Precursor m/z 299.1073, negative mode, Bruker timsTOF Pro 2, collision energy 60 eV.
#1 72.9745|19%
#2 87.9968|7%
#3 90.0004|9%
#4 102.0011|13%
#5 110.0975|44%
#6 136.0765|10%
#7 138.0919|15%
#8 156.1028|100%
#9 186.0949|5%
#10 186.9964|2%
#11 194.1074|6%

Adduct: [M-H]-
Candidate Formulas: C13H20N2O4S (+0.7 ppm), C12H18FN4O2P (-1.9 ppm), C12H23Cl2FN2O (-8.6 ppm); 45 CHNOPSFCl formulas within 10 ppm
Formula: C13H20N2O4S
Fragments: 194.1074 C10H14N2O2-, 156.1028 C8H14NO2-, 138.0919 C8H12NO-, 136.0765 C8H10NO-, 110.0975 C7H12N-, 102.0011 C3H4NOS-, 90.0004 C2H4NOS-, 72.9745 C2HOS-
Groups: carboxylic acid, amide, lactam, thioether, piperidine
Smiles: O=C(O)CCC1CCCCN1C(=O)CN1CSCC1=O
Name: 3-{1-[2-(4-oxo-1,3-thiazolidin-3-yl)acetyl]piperidin-2-yl}propanoic acid
